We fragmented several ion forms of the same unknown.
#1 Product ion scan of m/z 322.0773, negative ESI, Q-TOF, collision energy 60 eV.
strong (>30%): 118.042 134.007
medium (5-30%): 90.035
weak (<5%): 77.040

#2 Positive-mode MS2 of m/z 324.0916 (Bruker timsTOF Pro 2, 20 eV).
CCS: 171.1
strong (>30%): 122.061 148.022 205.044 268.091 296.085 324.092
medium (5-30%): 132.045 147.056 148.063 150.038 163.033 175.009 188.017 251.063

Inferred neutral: 323.0846 from 322.0773 as [M-H]-; 323.0843 from 324.0916 as [M+H]+
Top-ranked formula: C16H13N5OS. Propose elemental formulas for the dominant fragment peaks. from the [M+H]+ precursor, 205.044 C10H9N2OS+; 188.017 C10H6NOS+; 163.033 C8H7N2S+; 150.038 C8H8NS+; 148.022 C8H6NS+. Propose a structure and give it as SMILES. O=C(Cn1nnc2ccccc21)NCc1nc2ccccc2s1.
